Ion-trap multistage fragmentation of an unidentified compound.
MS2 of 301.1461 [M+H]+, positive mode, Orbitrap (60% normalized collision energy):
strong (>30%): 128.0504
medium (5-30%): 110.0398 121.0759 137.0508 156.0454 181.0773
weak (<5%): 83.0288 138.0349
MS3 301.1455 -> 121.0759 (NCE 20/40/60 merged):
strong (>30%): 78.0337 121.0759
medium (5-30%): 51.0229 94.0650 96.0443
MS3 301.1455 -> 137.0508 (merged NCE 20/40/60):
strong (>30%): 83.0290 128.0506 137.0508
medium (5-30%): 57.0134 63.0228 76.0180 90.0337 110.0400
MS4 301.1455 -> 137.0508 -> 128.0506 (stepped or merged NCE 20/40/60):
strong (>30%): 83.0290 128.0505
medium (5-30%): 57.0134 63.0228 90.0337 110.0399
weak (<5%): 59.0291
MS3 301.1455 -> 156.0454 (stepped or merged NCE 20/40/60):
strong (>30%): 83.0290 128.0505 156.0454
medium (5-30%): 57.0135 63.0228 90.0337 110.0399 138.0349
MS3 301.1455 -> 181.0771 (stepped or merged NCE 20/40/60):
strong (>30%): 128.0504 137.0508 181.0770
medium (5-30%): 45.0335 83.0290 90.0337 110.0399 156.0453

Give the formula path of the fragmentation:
C16H18FN4O+ -(C9H9FN2O)-> C7H9N2+
C16H18FN4O+ -(C9H12N2O)-> C7H6FN2+
C16H18FN4O+ -(C6H12FN3)-> C10H6NO+
C16H18FN4O+ -(C7H8N2)-> C9H10FN2O+
Which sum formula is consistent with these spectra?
C16H17FN4O
SMILES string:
Cc1nc(C(=O)N2CCN(c3ccccn3)CC2)ccc1F
